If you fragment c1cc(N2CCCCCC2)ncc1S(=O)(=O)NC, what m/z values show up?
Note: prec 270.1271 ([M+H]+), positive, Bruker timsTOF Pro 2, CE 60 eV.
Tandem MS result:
intense, >30%: m/z 78.0338 [C5H4N+],106.0527 [C6H6N2+]
moderate, 5-30%: m/z 80.0492 [C5H6N+],93.0447 [C5H5N2+],94.0528 [C5H6N2+],95.0595,105.0449 [C6H5N2+],119.0608 [C7H7N2+],123.0558,133.0760 [C8H9N2+],147.0916 [C9H11N2+],175.1239 [C11H15N2+]
